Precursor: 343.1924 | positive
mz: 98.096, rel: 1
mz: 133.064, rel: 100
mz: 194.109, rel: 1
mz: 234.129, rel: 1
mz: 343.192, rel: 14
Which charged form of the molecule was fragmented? [M+H]+. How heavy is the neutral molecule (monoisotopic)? 342.1856. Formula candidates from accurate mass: C19H23FN4O (-1.4 ppm), C18H27FO5 (+2.5 ppm), C12H20F2N10 (+3.1 ppm), C14H32ClN2O3P (+3.6 ppm); 21 CHNOPSFCl formulas within 5 ppm. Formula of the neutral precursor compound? C19H23FN4O. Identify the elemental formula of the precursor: C19H24FN4O+. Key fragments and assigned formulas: 133.064 C9H9O+. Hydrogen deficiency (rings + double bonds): 10. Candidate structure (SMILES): Cc1ccc(C(=O)NCC2CCN(c3ncc(F)cn3)CC2)c(C)c1. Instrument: Orbitrap ID-X. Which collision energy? 20% (normalized).
